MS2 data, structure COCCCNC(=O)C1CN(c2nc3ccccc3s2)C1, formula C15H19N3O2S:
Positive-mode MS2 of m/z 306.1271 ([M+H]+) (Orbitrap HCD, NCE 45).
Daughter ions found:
163.0324 100
112.0755 76
84.0442 52
55.0177 32
136.0215 5
58.0650 5
151.0322 5
44.0494 5
306.1278 4
71.0489 3
73.0645 3
90.0912 3
